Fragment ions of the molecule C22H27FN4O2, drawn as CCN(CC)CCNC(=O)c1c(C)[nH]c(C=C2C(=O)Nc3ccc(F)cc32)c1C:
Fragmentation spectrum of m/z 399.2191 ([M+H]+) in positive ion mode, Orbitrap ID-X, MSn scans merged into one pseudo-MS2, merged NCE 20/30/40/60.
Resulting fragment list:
mass/charge         relative abundance  ion
-----------------------------------------------------------
185.0634            8
209.0634            9                   C14H8FN+
210.0712            12                  C14H9FN+
238.0660            21                  C15H9FNO+
255.0924            15                  C15H12FN2O+
283.0874            100                 C16H12FN2O2+
326.1296            41                  C18H17FN3O2+
399.2191            19                  C22H28FN4O2+
